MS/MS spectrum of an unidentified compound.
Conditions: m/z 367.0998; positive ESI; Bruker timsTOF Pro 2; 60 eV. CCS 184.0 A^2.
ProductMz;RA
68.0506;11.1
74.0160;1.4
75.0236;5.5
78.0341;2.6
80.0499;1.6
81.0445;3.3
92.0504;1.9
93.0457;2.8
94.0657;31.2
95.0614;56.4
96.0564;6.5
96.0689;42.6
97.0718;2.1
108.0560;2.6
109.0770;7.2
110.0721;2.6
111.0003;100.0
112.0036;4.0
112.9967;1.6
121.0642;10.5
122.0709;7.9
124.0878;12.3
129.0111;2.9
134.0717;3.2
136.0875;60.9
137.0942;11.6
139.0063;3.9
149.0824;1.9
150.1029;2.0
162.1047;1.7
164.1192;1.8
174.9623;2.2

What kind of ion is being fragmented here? [M+H]+
Proposed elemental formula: C16H19ClN4O2S
Detected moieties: sulfonamide; benzene ring; aryl chloride
What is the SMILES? C=CCN(Cc1nc(C2CC2)nn1C)S(=O)(=O)c1cccc(Cl)c1
